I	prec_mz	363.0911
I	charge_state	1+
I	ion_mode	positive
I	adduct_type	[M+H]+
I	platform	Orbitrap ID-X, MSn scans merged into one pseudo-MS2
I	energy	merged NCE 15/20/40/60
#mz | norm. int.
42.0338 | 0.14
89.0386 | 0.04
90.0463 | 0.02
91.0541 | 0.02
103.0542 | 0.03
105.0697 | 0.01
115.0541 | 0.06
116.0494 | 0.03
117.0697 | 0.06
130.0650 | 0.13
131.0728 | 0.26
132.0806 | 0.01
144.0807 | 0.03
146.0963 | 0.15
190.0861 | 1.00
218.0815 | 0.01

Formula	C18H16ClFN2O3
Smiles	COC(=O)N1CCc2ccccc2C1C(=O)Nc1ccc(F)c(Cl)c1
